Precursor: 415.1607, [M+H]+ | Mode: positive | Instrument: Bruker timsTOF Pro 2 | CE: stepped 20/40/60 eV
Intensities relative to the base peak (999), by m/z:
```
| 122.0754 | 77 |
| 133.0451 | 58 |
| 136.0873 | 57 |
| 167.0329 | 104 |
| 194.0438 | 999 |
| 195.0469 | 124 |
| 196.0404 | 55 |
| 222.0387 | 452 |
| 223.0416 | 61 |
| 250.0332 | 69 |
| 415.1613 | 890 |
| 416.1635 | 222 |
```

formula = C21H23FN4O2S
smiles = O=C(Cn1c(-c2ccc(F)cc2)c(C)sc1=O)Nc1ccc(N(CC)CC)nc1
